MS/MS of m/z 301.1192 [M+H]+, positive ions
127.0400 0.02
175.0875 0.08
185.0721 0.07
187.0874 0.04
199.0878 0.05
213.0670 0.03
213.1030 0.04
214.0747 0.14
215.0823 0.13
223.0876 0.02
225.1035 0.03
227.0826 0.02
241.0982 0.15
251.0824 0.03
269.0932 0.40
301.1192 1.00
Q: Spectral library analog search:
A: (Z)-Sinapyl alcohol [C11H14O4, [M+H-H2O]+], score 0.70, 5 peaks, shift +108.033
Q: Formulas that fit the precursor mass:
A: C16H16N2O4 (+3.1 ppm), C14H18F2N2OS (+3.8 ppm), C11H14F2N6O2 (-9.0 ppm), C13H17F5O2 (-9.8 ppm); 43 CHNOPSFCl formulas within 10 ppm
Q: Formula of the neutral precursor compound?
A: C16H16N2O4
Q: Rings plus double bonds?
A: 10
Q: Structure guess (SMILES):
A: COC(=O)C1CC1C(=O)Nc1cccc2c(=O)n(C)ccc12
Q: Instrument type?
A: Bruker timsTOF Pro 2
Q: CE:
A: 20 eV
Q: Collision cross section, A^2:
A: 176.6
